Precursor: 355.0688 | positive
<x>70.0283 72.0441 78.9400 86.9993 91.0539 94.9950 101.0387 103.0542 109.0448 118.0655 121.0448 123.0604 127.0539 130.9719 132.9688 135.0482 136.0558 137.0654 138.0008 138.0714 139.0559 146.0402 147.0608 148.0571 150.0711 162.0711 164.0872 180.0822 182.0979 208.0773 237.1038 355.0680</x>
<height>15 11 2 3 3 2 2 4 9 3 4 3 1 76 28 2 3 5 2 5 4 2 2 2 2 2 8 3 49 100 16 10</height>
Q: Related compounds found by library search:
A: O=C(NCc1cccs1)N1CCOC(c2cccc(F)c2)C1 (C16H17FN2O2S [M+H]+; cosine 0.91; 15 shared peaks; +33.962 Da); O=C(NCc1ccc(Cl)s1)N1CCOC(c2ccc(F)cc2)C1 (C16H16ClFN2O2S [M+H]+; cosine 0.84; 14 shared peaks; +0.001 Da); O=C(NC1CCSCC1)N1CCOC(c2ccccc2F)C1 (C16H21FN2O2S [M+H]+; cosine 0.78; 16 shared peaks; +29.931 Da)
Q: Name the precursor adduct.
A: [M+H]+
Q: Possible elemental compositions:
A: C16H16ClFN2O2S (+2.9 ppm), C15H16FN2O3PS (+3.4 ppm), C14H15ClF4N2S (+9.8 ppm); 147 CHNOPSFCl formulas within 10 ppm
Q: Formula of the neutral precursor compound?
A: C16H16ClFN2O2S
Q: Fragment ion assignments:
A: 237.1038 C12H14FN2O2+, 208.0773 C11H11FNO2+, 182.0979 C10H13FNO+, 130.9719 C5H4ClS+, 70.0283 C3H4NO+
Q: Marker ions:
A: 109.0448 = fluorobenzyl
Q: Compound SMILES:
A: O=C(NCc1ccc(Cl)s1)N1CCOC(c2ccccc2F)C1
Q: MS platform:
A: Bruker timsTOF Pro 2
Q: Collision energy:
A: 20/40/60 eV combined
Q: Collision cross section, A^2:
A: 180.4
